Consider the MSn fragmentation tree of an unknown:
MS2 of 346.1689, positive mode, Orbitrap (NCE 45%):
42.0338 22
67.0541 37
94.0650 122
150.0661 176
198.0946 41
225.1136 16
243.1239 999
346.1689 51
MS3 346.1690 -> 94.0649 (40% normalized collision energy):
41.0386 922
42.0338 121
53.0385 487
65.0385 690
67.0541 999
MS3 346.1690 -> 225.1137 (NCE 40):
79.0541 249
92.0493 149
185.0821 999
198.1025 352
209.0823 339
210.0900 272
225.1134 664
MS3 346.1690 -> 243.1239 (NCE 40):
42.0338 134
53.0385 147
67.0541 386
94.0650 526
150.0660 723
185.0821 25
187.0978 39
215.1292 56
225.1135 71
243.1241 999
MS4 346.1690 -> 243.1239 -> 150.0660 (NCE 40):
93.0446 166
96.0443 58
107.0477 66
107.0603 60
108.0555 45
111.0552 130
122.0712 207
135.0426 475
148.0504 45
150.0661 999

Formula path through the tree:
C17H24N5OS+ -(C11H16N4OS)-> C6H8N+
C17H24N5OS+ -(C4H11NOS)-> C13H13N4+
C17H24N5OS+ -(C4H9NS)-> C13H15N4O+
{"adduct": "[M+H]+", "formula": "C17H23N5OS", "smiles": "Cn1c(N2CCCC(C(=O)N3CCSCC3)C2)nc2cccnc21"}
